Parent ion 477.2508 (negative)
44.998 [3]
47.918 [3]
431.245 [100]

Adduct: [M+HCOO]-
Candidate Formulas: C26H32N4O2 (+0.2 ppm), C16H30F2N10O2 (+1.1 ppm), C20H39F3O4S (+1.1 ppm), C18H36N6O4S (+1.7 ppm), C13H37ClN10O2S (+3.7 ppm); 44 CHNOPSFCl formulas within 5 ppm
Formula: C26H32N4O2
Fragments: 431.245 C26H31N4O2-
Neutral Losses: CH2O2 (formic acid from the adduct) to 431.245
Smiles: Cc1cc(C)cc(NC(=O)CN2CCC(C(=O)NCCc3c[nH]c4ccccc34)CC2)c1
Instrument: Orbitrap ID-X
Collision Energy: 20% (normalized)
